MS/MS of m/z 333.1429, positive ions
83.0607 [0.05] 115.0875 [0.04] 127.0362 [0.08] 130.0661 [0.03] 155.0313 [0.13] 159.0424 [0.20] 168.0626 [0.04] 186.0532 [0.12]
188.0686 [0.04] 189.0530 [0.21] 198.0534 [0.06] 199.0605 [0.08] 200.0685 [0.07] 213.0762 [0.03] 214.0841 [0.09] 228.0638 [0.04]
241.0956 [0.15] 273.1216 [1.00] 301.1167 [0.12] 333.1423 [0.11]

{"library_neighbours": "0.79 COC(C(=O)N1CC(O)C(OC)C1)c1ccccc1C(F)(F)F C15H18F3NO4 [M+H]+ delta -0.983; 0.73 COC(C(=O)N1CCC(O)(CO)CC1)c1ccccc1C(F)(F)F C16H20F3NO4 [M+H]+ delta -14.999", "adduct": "[M+H]+", "neutral_mass": "332.1348", "formula": "C15H19F3N2O3", "smiles": "COC(C(=O)N1CCN(OC)CC1)c1ccccc1C(F)(F)F", "instrument": "Bruker timsTOF Pro 2", "collision_energy": "stepped 20/40/60 eV", "ccs": "164.6"}
